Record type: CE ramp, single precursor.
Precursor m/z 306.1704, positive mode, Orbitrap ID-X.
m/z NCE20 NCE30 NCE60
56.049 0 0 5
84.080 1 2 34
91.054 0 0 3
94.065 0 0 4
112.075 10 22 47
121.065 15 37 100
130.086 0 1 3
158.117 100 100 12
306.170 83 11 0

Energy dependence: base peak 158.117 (C8H16NO2+) at low CE -> 121.065 (C8H9O+) at high CE.
- PRECURSOR_TYPE: [M+H]+
- What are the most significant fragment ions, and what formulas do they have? 158.117 C8H16NO2+, 121.065 C8H9O+, 112.075 C6H10NO+, 84.080 C5H10N+
- Molecular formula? C17H23NO4
- In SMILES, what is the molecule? CCOC(=O)C1CCN(C(=O)Cc2ccc(OC)cc2)CC1
